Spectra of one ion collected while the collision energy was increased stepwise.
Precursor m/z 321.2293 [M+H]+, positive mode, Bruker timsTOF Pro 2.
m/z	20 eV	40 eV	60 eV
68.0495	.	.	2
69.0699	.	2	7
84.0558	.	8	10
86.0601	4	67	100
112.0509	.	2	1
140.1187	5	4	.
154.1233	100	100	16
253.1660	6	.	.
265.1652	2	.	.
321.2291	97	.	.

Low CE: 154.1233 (C9H16NO+) most intense. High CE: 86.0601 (C4H8NO+) most intense.
Peak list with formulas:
154.1233 C9H16NO+, 86.0601 C4H8NO+
What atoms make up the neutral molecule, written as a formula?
C17H28N4O2
Connectivity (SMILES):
CC(C)(C)n1cc(NC(=O)C2COCCN2C2CCCC2)cn1
